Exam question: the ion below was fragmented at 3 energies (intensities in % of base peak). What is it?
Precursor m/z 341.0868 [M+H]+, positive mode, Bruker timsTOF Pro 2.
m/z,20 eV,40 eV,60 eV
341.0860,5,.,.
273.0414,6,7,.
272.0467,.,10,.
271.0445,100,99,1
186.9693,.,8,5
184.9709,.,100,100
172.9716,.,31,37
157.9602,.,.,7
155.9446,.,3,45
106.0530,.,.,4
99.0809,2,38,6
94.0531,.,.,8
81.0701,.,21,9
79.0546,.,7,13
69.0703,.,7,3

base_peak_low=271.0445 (C11H16BrN2O+); base_peak_high=184.9709 (C6H6BrN2+)
1. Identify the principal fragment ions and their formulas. 271.0445 C11H16BrN2O+, 184.9709 C6H6BrN2+, 172.9716 C5H6BrN2+, 155.9446 C5H3BrN+, 99.0809 C6H11O+, 81.0701 C6H9+, 79.0546 C6H7+
2. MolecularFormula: C15H21BrN2O2
3. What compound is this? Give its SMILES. CCCC(=O)N(CC1CCOCC1)c1ccc(Br)cn1
